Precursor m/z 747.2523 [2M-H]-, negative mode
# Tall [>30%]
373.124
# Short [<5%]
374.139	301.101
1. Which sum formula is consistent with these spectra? C19H22N2O4S
2. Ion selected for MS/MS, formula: C38H43N4O8S2-
3. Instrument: Bruker timsTOF Pro 2
4. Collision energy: 20 eV
5. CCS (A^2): 268.0
